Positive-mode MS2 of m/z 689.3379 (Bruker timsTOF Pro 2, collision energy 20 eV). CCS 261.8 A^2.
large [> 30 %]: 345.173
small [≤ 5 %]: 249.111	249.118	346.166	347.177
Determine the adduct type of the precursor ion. [2M+H]+
What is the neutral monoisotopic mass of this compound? 344.1649
What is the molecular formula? C18H21FN4O2
